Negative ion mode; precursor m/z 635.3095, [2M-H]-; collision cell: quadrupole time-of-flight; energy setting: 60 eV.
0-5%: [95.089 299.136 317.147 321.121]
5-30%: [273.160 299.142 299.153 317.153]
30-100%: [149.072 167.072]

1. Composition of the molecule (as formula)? C17H22N2O4
2. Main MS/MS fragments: 299.142 C17H19N2O3-, 273.160 C16H21N2O2-, 167.072 C9H11O3-, 149.072 C8H9N2O-
3. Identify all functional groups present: carboxylic acid; amide; benzene ring
4. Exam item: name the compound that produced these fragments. 1-{[(4-acetamidophenyl)carbamoyl]methyl}cyclohexane-1-carboxylic acid
5. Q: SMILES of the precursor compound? C1(CC(=O)Nc2ccc(NC(C)=O)cc2)(C(=O)O)CCCCC1
